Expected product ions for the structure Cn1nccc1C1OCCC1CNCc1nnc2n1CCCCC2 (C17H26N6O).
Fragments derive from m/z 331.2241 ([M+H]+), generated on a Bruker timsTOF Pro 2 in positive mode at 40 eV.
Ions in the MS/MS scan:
# Ion m/z;I(rel) [%];Annotation
95.061;5.9;C5H7N2+
96.056;12.4;C4H6N3+
138.103;83.1;C7H12N3+
150.103;100.0;C8H12N3+
151.087;30.0;C8H11N2O+
153.103;3.4;C8H13N2O+
179.130;43.0;C9H15N4+
CCS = 177.6
